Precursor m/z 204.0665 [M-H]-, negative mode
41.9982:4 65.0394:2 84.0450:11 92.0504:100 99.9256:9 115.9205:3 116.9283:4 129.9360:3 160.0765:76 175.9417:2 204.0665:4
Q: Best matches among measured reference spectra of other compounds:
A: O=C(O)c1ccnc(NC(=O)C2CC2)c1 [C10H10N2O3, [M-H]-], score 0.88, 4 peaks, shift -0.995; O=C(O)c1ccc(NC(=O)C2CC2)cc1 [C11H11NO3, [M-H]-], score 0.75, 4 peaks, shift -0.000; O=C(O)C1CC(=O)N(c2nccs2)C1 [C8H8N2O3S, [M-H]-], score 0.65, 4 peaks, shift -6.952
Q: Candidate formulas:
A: C9H13F2NS (+0.5 ppm), C11H11NO3 (-0.6 ppm), C6H12ClN5O (+3.6 ppm), C5H12N5O2P (+4.5 ppm)
Q: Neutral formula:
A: C11H11NO3
Q: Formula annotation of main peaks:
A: 160.0765 C10H10NO-; 92.0504 C6H6N-; 84.0450 C4H6NO-
Q: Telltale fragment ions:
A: 41.9982 = cyanate
Q: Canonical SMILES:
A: O=C(O)c1cccc(NC(=O)C2CC2)c1
Q: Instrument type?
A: Orbitrap ID-X, MSn scans merged into one pseudo-MS2
Q: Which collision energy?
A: stepped or merged NCE 20/30/40/60
